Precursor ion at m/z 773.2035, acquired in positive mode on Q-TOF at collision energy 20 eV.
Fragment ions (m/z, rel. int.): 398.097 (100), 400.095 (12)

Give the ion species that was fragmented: [2M+Na]+. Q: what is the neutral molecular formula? C18H21N3O2S2.
